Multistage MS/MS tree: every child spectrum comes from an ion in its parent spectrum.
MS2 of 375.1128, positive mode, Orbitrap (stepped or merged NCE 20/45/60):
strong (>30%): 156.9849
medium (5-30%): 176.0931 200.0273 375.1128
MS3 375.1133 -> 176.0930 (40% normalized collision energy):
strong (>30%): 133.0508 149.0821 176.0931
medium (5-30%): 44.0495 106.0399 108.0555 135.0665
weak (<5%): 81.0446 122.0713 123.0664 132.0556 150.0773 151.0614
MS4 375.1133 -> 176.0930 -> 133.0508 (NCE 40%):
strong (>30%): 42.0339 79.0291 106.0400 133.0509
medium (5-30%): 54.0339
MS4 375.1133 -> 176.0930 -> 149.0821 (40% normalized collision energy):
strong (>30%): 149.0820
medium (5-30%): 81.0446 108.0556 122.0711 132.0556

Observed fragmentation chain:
C17H17ClFN6O+ -(C9H7ClFNO)-> C8H10N5+ -(C2H5N)-> C6H5N4+
C17H17ClFN6O+ -(C9H7ClFNO)-> C8H10N5+ -(CHN)-> C7H9N4+
ADDUCT	[M+H]+
FORMULA	C17H16ClFN6O
SMILES	Cn1cnc2c(N3CCN(C(=O)c4ccc(Cl)cc4F)CC3)ncnc21
